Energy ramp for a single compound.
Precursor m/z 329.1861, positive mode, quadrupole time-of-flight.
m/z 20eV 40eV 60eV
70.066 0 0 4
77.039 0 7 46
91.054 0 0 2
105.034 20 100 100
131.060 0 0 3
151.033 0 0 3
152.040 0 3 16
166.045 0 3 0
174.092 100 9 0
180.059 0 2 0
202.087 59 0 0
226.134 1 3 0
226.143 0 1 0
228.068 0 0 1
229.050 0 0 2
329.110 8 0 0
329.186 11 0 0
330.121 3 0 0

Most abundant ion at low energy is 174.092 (C11H12NO+); at high energy it is 105.034 (C7H5O+).
adduct: [M+H-NH3]+
fragments: 202.087 C12H12NO2+; 174.092 C11H12NO+; 105.034 C7H5O+; 77.039 C6H5+
formula: C19H27N3O3
smiles: NC(=O)C1(O)CCN(Cc2cccc(C(=O)N3CCCCC3)c2)CC1
